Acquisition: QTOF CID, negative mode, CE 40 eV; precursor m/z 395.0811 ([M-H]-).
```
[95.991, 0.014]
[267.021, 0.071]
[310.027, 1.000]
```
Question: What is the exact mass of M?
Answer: 396.0868
Question: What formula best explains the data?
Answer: C17H15F3N4O2S
Question: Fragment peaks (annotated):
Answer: 310.027 C13H7F3N3OS-
Question: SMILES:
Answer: CCCNC(=O)Cc1nc2c(-c3cccc(C(F)(F)F)c3)nsc2c(=O)[nH]1
